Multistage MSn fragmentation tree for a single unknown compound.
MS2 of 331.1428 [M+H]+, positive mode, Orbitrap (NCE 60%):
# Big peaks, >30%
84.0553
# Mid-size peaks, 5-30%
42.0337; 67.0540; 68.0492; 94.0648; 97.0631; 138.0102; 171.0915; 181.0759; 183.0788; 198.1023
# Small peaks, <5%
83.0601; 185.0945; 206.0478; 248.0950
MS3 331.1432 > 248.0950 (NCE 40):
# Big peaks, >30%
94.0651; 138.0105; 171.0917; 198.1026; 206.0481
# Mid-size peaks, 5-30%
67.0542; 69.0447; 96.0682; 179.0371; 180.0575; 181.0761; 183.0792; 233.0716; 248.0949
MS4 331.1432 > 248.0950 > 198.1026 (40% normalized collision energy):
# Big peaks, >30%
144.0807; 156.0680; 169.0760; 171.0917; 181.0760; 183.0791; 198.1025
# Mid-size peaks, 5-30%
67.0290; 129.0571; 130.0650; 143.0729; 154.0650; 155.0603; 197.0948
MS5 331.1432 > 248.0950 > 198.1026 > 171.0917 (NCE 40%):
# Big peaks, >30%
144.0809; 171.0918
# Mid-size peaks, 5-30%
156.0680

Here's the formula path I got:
C16H20ClN6+ -(C3H5N3)-> C13H15ClN3+ -(CH3Cl)-> C12H12N3+ -(CHN)-> C11H11N2+
formula: C16H19ClN6
smiles: CC(C)c1c(NCc2cnnn2C)cnn1-c1ccccc1Cl
